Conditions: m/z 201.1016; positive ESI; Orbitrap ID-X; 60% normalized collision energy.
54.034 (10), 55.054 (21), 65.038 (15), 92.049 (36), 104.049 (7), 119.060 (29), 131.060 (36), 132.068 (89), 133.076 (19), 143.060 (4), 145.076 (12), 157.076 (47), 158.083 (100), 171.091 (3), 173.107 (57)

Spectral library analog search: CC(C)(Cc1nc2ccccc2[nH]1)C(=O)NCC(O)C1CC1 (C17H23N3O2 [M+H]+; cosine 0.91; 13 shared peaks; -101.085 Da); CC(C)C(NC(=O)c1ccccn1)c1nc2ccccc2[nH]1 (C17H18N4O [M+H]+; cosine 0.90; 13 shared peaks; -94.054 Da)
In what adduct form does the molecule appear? [M+H-H2O]+
Possible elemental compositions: C7H15ClN6 (+1.0 ppm), C12H14N2O2 (-2.9 ppm), C7H14F4N2O (+3.0 ppm)
What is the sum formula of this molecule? C12H14N2O2
What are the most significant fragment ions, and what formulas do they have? 173.107 C11H13N2+, 158.083 C10H10N2+, 157.076 C10H9N2+, 132.068 C8H8N2+, 131.060 C8H7N2+
SMILES: CC(C)(Cc1nc2ccccc2[nH]1)C(=O)O
